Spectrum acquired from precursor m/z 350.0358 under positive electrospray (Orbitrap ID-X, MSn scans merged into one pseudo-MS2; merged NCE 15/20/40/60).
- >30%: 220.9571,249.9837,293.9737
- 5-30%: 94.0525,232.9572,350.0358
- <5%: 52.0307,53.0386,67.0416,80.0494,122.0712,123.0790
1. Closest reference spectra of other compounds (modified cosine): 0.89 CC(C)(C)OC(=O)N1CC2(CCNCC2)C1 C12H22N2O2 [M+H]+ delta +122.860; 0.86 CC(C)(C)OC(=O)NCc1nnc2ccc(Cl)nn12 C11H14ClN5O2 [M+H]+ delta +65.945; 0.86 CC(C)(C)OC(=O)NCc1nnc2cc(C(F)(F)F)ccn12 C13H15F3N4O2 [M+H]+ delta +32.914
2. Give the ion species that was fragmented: [M+H]+
3. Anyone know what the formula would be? C11H16IN3O2
4. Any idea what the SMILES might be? C1CN(C(=O)OC(C)(C)C)Cc2[nH]c(I)nc21
